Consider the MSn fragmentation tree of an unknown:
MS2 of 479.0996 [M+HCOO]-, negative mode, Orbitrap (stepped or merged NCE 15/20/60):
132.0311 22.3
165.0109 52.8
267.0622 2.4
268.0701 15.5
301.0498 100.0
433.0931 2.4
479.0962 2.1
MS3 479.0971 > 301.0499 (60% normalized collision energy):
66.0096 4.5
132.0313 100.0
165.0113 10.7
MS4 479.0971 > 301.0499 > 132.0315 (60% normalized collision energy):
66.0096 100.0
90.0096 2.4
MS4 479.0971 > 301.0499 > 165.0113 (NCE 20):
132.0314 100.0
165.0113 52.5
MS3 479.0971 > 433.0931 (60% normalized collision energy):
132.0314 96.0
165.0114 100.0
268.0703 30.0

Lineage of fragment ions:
C18H19N6O8S- -(CH2O2)-> C17H17N6O6S-
FORMULA	C17H18N6O6S
SMILES	Nc1nc(SCc2ccc([N+](=O)[O-])cc2)c2ncn(C3OC(CO)C(O)C3O)c2n1
NAME	NBTGR
